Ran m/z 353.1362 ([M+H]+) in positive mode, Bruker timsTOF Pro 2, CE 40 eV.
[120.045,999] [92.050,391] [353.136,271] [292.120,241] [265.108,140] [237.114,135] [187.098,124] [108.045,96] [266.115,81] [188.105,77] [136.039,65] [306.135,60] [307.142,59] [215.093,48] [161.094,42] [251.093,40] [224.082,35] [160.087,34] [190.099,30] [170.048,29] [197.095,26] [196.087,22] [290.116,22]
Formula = C17H16N6O3
Fragments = 306.135 C17H16N5O+, 292.120 C16H14N5O+, 187.098 C10H11N4+, 120.045 C7H6NO+, 92.050 C6H6N+
Smiles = Cc1cc(C)n(-c2ccc(NC(=O)c3cc([N+](=O)[O-])cnc3C)cn2)n1
